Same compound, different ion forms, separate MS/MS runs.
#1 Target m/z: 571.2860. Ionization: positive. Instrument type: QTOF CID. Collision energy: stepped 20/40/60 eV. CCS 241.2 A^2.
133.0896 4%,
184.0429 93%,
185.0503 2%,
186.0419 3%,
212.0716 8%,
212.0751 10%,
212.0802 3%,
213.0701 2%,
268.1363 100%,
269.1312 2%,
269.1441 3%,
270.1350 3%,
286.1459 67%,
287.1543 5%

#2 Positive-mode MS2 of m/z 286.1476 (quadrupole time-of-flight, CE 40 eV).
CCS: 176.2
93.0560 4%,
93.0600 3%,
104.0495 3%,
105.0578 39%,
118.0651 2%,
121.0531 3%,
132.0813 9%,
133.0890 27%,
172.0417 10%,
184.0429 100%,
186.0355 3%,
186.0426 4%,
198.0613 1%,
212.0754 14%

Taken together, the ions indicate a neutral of 285.1394 from 571.2860 as [2M+H]+; 285.1403 from 286.1476 as [M+H]+.
{"formula": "C14H23NO3S", "fragments": "from the [M+H]+ precursor, 212.0754 C10H14NO2S+; 184.0429 C8H10NO2S+; 172.0417 C7H10NO2S+; 133.0890 C9H11N+; 105.0578 C7H7N+", "smiles": "CCC(C)C(C)(O)CNc1ccc(S(C)(=O)=O)cc1", "name": "1-[(4-methanesulfonylphenyl)amino]-2,3-dimethylpentan-2-ol"}
